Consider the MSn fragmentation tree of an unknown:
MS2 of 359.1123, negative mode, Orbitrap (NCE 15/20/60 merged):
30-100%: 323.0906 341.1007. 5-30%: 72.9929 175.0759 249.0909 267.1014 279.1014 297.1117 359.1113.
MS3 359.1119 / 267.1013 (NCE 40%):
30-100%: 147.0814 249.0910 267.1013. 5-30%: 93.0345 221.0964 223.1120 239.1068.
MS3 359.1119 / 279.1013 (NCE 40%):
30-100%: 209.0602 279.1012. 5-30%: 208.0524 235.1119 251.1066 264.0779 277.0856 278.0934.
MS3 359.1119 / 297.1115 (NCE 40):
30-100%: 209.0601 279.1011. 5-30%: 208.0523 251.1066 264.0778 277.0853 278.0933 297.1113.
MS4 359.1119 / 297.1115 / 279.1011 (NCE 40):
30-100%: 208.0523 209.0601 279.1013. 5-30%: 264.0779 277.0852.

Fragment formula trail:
C19H19O7-, minus C2H4O4 gives C17H15O3-
C19H19O7-, minus CH4O4 gives C18H15O3-
C19H19O7-, minus CH2O3 gives C18H17O4-, minus H2O gives C18H15O3-
1. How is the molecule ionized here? [M-H]-
2. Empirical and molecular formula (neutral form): C19H20O7
3. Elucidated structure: Oc1cccc2c1C(O)C13OC1(C2=O)C1C(=O)CC(C)CC1(O)CC3O
